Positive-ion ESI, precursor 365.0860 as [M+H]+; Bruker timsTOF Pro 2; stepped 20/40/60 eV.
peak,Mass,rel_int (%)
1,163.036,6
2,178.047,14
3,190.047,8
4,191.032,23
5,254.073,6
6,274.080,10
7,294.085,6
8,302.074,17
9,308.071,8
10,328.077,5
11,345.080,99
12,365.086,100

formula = C16H11F3N4O3
name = 7-hydroxy-1-methyl-6-{2-[3-(trifluoromethyl)phenyl]ethenyl}-1,2,3,4-tetrahydropteridine-2,4-dione
smiles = Cn1c(=O)[nH]c(=O)c2nc(C=Cc3cccc(C(F)(F)F)c3)c(O)nc21
